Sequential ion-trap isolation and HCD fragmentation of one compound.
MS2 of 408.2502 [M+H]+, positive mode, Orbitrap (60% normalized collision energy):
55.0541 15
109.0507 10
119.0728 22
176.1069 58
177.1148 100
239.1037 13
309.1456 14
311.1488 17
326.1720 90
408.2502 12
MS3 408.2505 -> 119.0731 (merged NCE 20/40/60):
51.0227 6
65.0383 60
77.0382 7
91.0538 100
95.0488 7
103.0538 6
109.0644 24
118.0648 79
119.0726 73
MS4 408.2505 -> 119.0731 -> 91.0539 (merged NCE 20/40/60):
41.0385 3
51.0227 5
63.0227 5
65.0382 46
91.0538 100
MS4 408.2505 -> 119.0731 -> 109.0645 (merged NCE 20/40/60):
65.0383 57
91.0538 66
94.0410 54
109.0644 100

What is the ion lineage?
C22H30N7O+ -(C14H21N6O)-> C8H9N+ -(CH2N)-> C7H7+
- What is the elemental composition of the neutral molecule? C22H29N7O
- Compound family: Oxazinanes / Morpholines
- In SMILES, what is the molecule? Cc1cc(N2CCOCC2)ccc1Nc1nc(NC2CCCCC2)c2[nH]cnc2n1
